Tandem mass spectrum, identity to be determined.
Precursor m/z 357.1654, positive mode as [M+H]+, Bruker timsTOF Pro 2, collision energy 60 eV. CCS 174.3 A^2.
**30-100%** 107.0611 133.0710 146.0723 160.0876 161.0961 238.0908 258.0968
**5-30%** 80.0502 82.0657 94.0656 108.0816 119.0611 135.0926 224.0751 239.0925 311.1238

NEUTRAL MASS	356.1572
FRAGMENTS	311.1238 C13H14F3N6+, 258.0968 C10H11F3N5+, 94.0656 C6H8N+, 82.0657 C5H8N+
FORMULA	C15H19F3N6O
RDBE	8
GROUPS	tertiary amine, aniline nitrogen, piperazine, morpholine, trifluoromethyl
SMILES	Cc1c(N2CCN3CCOCC3C2)nn2c(C(F)(F)F)nnc2c1C
